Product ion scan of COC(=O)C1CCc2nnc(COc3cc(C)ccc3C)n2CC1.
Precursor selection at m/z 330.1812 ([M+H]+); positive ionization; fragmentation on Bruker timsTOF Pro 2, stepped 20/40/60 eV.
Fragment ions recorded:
(82.053,5), (97.064,3) C6H9O+, (122.072,43) C6H8N3+, (123.079,35) C8H11O+, (136.087,6) C7H10N3+, (148.087,5) C8H10N3+, (150.103,31) C8H12N3+, (208.109,15) C10H14N3O2+, (209.116,46), (215.062,4), (330.182,100) C18H24N3O3+
